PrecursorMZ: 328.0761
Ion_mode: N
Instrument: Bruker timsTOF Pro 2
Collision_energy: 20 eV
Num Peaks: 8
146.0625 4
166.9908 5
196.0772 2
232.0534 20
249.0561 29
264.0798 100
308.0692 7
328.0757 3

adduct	[M-H]-
neutral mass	329.0830
precursor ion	C15H16ClFNO4-
fragments	264.0798 C14H15ClNO2-; 249.0561 C13H10FO4-; 232.0534 C13H11ClNO-
formula	C15H17ClFNO4
rdbe	7
groups	carboxylic acid, amide, methoxy, benzene ring, pyrrolidine, aryl chloride
smiles	COc1ccc(Cl)cc1CC(=O)N1CCC(CF)(C(=O)O)C1
